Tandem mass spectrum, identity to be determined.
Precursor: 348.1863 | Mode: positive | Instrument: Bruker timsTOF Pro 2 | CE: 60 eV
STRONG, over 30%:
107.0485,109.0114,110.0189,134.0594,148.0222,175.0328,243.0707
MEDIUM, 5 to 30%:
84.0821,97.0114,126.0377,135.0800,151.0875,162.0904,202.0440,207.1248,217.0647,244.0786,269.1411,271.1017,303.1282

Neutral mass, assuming [M+H]+: 348.1863 - 1.0073 = 347.1790 Da.
We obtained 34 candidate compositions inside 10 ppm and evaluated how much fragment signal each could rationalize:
C14H26FN5O2S -0.3 ppm, 62%
C17H25N5OS +3.0 ppm, 95%
C14H23F2N5O3 +6.1 ppm, 56%
Looks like C17H25N5OS is the answer: fragments fit, +3.0 ppm, RDBE 8.
Annotated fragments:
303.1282 C15H19N4OS+, loss of dimethylamine or ethylamine (C2H7N)
271.1017 C14H15N4S+, loss of C3H11NO
243.0707 C12H11N4S+, loss of C5H15NO
126.0377 C6H8NS+, loss of C11H18N4O
110.0189 C6H6S+, loss of C11H20N5O
109.0114 C6H5S+, loss of C11H21N5O
97.0114 C5H5S+, loss of C12H21N5O
Pretty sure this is CN(C)C(CNc1cc(N2CCCC2CO)ncn1)c1cccs1 - formula checks out as C17H25N5OS.
